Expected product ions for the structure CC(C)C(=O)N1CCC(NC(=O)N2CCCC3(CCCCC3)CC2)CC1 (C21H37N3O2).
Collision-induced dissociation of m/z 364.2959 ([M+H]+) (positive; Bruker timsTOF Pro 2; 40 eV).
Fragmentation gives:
95.086 [28%] C7H11+
109.102 [45%] C8H13+
126.093 [11%] C7H12NO+
127.088 [18%] C6H11N2O+
149.134 [9%] C11H17+
168.176 [48%] C11H22N+
177.128 [15%] C12H17O+
194.155 [100%] C12H20NO+
